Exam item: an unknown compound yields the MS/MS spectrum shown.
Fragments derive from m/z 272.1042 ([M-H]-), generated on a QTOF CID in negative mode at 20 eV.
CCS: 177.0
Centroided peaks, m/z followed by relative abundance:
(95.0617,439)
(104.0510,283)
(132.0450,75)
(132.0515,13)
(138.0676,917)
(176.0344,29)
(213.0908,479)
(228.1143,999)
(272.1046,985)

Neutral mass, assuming [M-H]-: 272.1042 + 1.0073 = 273.1115 Da.
Considering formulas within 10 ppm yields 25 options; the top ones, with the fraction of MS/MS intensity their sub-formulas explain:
C14H15N3O3 +0.5 ppm, 100%
C11H16FN3O4 -3.7 ppm, 99%
C8H16N7O2P +4.3 ppm, 100%
C12H20NO4P -5.6 ppm, 85%
Result: C14H15N3O3 (+0.5 ppm, RDBE 9). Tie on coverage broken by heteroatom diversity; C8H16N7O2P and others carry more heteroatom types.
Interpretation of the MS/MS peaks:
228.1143 C13H14N3O-, loss of carbon dioxide (CO2)
138.0676 C6H8N3O-, loss of C8H6O2
132.0450 C8H6NO-, loss of C6H8N2O2
104.0510 C7H6N-, loss of C7H8N2O3
95.0617 C5H7N2-, loss of C9H7NO3
Note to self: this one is n1(C)nc(C)cc1C(=O)NCc1cccc(C(=O)O)c1, C14H15N3O3.
